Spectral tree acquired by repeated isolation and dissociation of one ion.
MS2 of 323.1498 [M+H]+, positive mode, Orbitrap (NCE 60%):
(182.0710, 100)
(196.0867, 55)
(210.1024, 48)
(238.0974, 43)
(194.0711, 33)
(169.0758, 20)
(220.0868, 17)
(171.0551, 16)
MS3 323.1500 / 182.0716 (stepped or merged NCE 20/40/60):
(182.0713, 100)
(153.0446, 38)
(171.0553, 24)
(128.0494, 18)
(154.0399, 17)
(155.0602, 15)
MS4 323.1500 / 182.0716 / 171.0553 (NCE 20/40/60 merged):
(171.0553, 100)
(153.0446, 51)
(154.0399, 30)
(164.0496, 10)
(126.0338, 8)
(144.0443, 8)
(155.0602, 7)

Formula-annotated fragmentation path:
C18H19N4O2+, minus C7H11NO2 gives C11H8N3+
{"formula": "C18H18N4O2", "smiles": "C1C(C(=O)NC2CC2)OCCN1c1nc2ccccc2cc1C#N", "name": "4-(3-cyanoquinolin-2-yl)-N-cyclopropylmorpholine-2-carboxamide"}
